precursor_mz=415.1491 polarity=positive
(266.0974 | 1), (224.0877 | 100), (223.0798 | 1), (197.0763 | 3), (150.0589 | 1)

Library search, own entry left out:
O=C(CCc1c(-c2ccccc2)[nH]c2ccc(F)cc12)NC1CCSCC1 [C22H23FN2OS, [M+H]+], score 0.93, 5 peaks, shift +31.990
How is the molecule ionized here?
[M+H]+
Give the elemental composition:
C22H23FN2O3S
Write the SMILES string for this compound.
O=C(CCc1c(-c2ccc(F)cc2)[nH]c2ccccc12)NC1CCS(=O)(=O)CC1
Instrument:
Bruker timsTOF Pro 2
Energy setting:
40 eV
CCS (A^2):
187.1
